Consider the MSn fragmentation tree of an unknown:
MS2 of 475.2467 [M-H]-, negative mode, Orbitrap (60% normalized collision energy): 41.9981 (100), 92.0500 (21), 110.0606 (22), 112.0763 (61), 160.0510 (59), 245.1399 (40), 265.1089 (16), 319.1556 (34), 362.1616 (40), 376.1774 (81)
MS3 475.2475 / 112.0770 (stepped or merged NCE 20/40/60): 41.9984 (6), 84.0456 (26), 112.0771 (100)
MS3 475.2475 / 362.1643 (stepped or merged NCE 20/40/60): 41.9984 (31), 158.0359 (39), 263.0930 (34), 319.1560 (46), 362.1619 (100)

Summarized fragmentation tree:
C26H31N6O3-, minus C20H21N5O2 gives C6H10NO-
1. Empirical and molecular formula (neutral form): C26H32N6O3
2. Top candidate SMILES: NC(=O)C1CCCN(c2ccc(C(=O)Nc3ccc(N4CCN(C(=O)C5CC5)CC4)nc3)cc2)C1
